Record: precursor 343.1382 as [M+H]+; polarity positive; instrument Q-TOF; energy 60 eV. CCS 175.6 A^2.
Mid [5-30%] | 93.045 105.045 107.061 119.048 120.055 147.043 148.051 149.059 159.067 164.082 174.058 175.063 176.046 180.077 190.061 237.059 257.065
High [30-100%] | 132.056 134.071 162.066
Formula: C15H17F3N4O2. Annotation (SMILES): COc1c(C(=O)N(CC2CC2)CC(F)(F)F)cnc2c1cnn2C.
